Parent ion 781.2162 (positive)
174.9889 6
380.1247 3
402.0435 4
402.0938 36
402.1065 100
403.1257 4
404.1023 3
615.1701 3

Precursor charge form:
[2M+Na]+
Molecular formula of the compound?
C18H16F3N3O3
Which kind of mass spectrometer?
Bruker timsTOF Pro 2
Energy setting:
40 eV
CCS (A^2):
269.6
